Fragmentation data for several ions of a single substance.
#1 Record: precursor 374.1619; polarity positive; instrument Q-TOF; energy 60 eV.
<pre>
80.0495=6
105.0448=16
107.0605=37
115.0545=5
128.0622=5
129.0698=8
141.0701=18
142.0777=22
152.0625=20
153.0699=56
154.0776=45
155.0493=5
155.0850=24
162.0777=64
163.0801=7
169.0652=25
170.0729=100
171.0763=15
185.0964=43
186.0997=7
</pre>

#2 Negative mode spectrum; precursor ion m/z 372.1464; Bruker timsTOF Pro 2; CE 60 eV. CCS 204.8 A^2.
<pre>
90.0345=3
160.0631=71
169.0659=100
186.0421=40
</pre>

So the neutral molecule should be 373.1546 from 374.1619 as [M+H]+; 373.1537 from 372.1464 as [M-H]-.
1. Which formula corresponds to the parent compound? C21H19N5O2
2. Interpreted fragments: from the [M-H]- precursor, 186.0421 C8H4N5O-; 169.0659 C12H9O-; 160.0631 C7H6N5-
3. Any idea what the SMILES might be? COc1ccc2cc(C(C)C(=O)Nc3nnc(-c4ccccn4)[nH]3)ccc2c1
